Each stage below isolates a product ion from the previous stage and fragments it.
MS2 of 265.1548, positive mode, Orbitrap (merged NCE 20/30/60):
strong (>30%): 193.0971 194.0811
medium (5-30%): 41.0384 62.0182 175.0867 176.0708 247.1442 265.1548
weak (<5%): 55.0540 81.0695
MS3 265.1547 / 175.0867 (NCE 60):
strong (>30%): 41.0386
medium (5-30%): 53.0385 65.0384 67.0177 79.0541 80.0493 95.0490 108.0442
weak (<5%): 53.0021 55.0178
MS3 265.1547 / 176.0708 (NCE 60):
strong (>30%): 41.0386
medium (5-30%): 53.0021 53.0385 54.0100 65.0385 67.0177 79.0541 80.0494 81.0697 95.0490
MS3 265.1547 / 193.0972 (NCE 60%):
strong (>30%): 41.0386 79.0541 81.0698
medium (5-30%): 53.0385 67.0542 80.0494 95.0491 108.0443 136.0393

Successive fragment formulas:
C14H21N2O3+, minus C4H10O2 gives C10H11N2O+
C14H21N2O3+, minus C4H11NO gives C10H10NO2+
C14H21N2O3+, minus C4H8O gives C10H13N2O2+
Precursor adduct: [M+H]+
Anyone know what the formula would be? C14H20N2O3
Best-matching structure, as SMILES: Cc1cc(=O)c(C(=O)NC(C)(C)CO)cn1C1CC1
